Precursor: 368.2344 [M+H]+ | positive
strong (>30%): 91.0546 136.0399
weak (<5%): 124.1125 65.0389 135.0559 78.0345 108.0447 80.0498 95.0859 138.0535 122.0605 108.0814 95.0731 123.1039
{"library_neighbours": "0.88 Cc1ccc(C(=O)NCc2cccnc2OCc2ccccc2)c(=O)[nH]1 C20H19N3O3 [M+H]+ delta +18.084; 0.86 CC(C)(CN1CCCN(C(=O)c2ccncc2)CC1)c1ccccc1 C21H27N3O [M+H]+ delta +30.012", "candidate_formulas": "C22H29N3O2 (+3.1 ppm), C17H27F2N7 (-6.7 ppm), C16H34FN3O3S (-9.2 ppm); 32 CHNOPSFCl formulas within 10 ppm", "formula": "C22H29N3O2", "groups": "amide, tertiary amine, benzene ring, pyridine, piperidine", "smiles": "CCC1(CNC(=O)c2cccn(C)c2=O)CCN(Cc2ccccc2)CC1", "name": "N-[(1-benzyl-4-ethylpiperidin-4-yl)methyl]-1-methyl-2-oxo-1,2-dihydropyridine-3-carboxamide", "instrument": "Bruker timsTOF Pro 2", "collision_energy": "60 eV", "ccs": "197.0"}
